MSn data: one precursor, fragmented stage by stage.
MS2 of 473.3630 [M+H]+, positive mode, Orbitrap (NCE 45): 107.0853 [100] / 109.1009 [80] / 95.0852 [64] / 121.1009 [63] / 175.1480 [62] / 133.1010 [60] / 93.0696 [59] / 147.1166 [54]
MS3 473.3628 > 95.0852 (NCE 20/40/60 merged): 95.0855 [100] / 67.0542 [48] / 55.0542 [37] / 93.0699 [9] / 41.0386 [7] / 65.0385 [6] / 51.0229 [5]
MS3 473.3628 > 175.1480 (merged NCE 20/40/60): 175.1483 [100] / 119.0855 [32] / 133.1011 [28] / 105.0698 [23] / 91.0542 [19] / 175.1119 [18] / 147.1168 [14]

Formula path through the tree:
C30H49O4+ -(C23H38O4)-> C7H11+
C30H49O4+ -(C17H30O4)-> C13H19+
FORMULA: C30H48O4
SMILES: CC(C(O)C=CC(C)(C)O)C1CCC2(C)C3C(=O)C=C4C(CCC(O)C4(C)C)C3(C)CCC12C
